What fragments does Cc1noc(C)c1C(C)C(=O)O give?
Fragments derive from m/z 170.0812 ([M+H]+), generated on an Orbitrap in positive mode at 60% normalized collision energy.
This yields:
+++ (above 30% of base peak): 43.0176. ++ (5-30%): 42.0336 82.0647 110.0596 55.0539. + (below 5%): 67.0412 65.0382 63.0226 58.0648 68.0491 41.0384.
